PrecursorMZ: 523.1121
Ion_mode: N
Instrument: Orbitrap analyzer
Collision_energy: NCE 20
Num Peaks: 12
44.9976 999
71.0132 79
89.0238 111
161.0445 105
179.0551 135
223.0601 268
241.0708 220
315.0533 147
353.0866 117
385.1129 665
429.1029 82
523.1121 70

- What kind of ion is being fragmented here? [M+HCOO]-
- Annotated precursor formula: C20H27O14S-
- Which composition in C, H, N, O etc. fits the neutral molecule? C19H26O12S
- Number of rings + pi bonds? 7
- Which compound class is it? Prenol lipids
- Biosynthetic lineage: Terpenoids; Monoterpenoids; Iridoids monoterpenoids
- Output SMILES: COC(=O)C1=COC(OC2OC(CO)C(O)C(O)C2O)C2C(COC(=O)SC)=CC(O)C12
- Annotated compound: Paederosidic acid methyl ester
- List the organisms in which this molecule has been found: Paederia scandens, Paederia foetida, among others
